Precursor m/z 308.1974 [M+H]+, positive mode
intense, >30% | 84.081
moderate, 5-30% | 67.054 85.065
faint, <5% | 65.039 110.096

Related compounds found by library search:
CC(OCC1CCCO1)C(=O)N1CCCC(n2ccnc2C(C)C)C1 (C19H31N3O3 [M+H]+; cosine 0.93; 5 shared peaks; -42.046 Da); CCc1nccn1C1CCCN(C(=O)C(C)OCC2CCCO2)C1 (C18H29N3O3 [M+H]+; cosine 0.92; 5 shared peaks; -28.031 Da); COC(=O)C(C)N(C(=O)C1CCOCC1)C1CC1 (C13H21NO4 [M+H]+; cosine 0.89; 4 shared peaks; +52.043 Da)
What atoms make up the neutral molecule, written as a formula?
C16H25N3O3
Assign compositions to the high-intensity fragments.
85.065 C5H9O+; 84.081 C5H10N+; 67.054 C5H7+
Are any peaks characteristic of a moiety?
84.081 = tetrahydropyridinium (piperidine type)
Canonical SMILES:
CC(OCC1CCCO1)C(=O)N1CCCC(n2ccnc2)C1
MS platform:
Bruker timsTOF Pro 2
CE:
60 eV
Collision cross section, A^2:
167.5
